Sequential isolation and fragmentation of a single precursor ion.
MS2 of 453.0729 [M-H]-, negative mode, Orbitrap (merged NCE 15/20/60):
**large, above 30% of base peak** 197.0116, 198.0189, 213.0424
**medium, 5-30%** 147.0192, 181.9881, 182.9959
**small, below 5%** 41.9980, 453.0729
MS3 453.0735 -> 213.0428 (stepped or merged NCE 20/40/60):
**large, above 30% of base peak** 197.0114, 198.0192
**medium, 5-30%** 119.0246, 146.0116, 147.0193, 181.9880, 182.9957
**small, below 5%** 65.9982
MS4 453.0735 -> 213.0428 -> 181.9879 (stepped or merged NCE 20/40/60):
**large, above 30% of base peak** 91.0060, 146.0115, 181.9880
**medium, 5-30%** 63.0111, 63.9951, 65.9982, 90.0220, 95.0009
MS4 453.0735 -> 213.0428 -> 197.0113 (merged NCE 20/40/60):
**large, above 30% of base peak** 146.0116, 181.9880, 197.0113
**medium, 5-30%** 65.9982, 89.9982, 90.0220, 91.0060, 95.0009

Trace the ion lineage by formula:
C19H19Cl2N4O5- -(C10H9ClN2O3)-> C9H10ClN2O2- -(C2H7)-> C7H3ClN2O2-
C19H19Cl2N4O5- -(C10H9ClN2O3)-> C9H10ClN2O2- -(CH4)-> C8H6ClN2O2-
formula: C19H20Cl2N4O5
smiles: COc1cc(C=NNC(=O)NN=Cc2cc(Cl)c(OC)c(OC)c2)cc(Cl)c1OC
